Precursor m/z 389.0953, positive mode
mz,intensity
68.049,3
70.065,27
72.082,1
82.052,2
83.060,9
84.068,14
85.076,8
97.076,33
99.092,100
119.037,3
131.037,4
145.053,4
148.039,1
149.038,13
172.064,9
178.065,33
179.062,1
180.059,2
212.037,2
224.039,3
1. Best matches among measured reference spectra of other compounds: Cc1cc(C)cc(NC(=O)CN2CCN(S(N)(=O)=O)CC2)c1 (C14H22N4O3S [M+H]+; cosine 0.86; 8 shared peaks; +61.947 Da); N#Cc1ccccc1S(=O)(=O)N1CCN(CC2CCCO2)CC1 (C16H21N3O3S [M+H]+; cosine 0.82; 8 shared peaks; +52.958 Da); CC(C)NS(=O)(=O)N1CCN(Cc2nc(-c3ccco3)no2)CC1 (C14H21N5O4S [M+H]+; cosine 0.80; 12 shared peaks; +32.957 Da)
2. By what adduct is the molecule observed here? [M+H]+
3. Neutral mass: 388.0875
4. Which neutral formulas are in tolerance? C14H20N4O5S2 (+1.3 ppm), C14H15ClF6N4 (-2.4 ppm), C20H15F3N2OS (+5.9 ppm), C16H24ClF3OS2 (-7.5 ppm); 187 CHNOPSFCl formulas within 10 ppm
5. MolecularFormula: C14H20N4O5S2
6. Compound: 4-{[5-(ethanesulfonyl)-1,3-benzoxazol-2-yl]methyl}piperazine-1-sulfonamide
7. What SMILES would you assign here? CCS(=O)(=O)c1ccc2oc(CN3CCN(S(N)(=O)=O)CC3)nc2c1
8. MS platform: Bruker timsTOF Pro 2
9. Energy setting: 60 eV
10. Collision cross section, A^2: 195.8
